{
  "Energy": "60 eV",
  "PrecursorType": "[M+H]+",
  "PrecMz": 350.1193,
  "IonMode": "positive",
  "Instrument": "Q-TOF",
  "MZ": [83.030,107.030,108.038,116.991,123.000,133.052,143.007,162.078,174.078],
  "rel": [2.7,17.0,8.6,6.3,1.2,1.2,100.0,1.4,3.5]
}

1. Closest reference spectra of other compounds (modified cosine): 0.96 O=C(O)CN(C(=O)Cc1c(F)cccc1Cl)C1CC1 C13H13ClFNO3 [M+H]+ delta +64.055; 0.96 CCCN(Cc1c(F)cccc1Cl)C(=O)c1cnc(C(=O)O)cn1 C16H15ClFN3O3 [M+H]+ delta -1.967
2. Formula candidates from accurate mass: C8H24ClN7O2S2 (-0.3 ppm), C15H22Cl2FN3O (-1.1 ppm), C16H17ClFN5O (+4.2 ppm), C10H24NO10P (-5.0 ppm); 86 CHNOPSFCl formulas within 10 ppm
3. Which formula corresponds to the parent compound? C16H17ClFN5O
4. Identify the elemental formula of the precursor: C16H18ClFN5O+
5. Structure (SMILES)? COCCN(Cc1ccc(F)c(Cl)c1)c1ncnc2c1cnn2C
